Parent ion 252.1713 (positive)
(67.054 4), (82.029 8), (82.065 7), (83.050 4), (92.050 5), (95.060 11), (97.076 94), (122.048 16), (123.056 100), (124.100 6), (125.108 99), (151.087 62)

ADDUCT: [M+H]+
CANDIDATE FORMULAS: C10H22FN3O3 (-2.0 ppm), C13H21N3O2 (+2.6 ppm), C11H26NO3P (-4.0 ppm), C8H22ClN7 (+6.0 ppm); 5 CHNOPSFCl formulas within 10 ppm
FORMULA: C13H21N3O2
SMILES: CCn1nc(C)c(C(=O)NCC2CCCO2)c1C
INSTRUMENT: Bruker timsTOF Pro 2
COLLISION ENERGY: 40 eV
CCS: 164.2
